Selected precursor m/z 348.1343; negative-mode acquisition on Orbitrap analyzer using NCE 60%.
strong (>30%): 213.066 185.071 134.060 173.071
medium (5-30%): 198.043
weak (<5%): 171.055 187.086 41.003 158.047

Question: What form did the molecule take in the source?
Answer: [M-H]-
Question: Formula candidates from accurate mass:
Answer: C10H25FN3O7P (+0.5 ppm), C20H19N3O3 (-3.1 ppm), C13H24N3O6P (+3.7 ppm), C14H24ClF4NO2 (-4.6 ppm); 31 CHNOPSFCl formulas within 5 ppm
Question: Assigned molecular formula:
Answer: C20H19N3O3
Question: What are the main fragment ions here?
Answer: 213.066 C12H9N2O2-; 198.043 C11H6N2O2-; 185.071 C11H9N2O-; 173.071 C10H9N2O-; 134.060 C8H8NO-
Question: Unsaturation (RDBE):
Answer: 13
Question: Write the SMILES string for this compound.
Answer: CCc1nc(OCC(=O)Nc2cccc(C(C)=O)c2)c2ccccc2n1
